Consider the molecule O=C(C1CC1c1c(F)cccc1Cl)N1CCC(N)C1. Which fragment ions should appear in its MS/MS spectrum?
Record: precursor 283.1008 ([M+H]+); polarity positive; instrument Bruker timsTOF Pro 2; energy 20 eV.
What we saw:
picco 87.092: 32
picco 113.071: 3
picco 133.046: 2
picco 134.053: 3
picco 162.048: 7
picco 169.023: 7
picco 197.017: 94
picco 266.075: 3
picco 283.101: 100
